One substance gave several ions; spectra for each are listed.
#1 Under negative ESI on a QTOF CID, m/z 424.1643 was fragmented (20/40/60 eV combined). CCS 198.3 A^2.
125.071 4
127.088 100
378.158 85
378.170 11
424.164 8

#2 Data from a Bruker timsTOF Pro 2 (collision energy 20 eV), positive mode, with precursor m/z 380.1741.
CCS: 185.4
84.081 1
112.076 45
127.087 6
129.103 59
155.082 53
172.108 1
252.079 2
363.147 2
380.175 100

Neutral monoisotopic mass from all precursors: 379.1661 from 424.1643 as [M+HCOO]-, 379.1668 from 380.1741 as [M+H]+.
{"formula": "C19H26ClN3O3", "fragments": "from the [M+HCOO]- precursor, 378.158 C19H25ClN3O3-; 127.088 C6H11N2O-; 125.071 C6H9N2O-", "name": "N1-{[4-(3-chlorophenyl)oxan-4-yl]methyl}piperidine-1,4-dicarboxamide", "smiles": "c1(Cl)cccc(C2(CNC(=O)N3CCC(C(N)=O)CC3)CCOCC2)c1"}
